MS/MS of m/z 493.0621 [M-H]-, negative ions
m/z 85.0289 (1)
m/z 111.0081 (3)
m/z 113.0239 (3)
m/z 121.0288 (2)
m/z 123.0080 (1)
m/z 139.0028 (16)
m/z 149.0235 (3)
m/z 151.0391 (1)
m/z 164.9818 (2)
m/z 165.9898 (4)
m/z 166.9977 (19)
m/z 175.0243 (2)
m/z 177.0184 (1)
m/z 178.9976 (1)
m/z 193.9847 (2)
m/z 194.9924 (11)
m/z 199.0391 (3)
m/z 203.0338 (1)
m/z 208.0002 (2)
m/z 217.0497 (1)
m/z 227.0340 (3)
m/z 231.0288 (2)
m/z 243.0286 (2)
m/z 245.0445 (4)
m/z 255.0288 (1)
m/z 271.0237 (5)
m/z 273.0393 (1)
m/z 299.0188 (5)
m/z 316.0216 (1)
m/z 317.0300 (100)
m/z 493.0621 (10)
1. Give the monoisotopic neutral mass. 494.0697
2. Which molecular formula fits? C21H18O14
3. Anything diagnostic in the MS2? 175.0243 = glucuronate minus water; 113.0239 = hexuronic-acid or hexose ring fragment
4. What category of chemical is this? Flavonoids
5. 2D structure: O=C(O)C1OC(Oc2c(O)cc(O)c3c(=O)c(O)c(-c4ccc(O)c(O)c4)oc23)C(O)C(O)C1O
6. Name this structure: Hibifolin
7. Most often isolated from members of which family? Malvaceae
8. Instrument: Orbitrap ID-X
9. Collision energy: NCE 20/30/60 merged
